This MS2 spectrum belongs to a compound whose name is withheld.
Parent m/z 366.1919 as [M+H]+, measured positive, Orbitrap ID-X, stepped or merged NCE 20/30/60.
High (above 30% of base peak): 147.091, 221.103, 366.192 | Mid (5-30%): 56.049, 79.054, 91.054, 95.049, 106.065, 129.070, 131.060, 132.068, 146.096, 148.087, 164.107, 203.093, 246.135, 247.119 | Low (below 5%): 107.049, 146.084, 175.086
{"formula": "C20H23N5O2", "groups": "amide; benzene ring; morpholine; pyrazole", "smiles": "Cc1nn(C)c(C)c1-c1cc(C(=O)N2CCOC(c3ccccc3)C2)[nH]n1"}
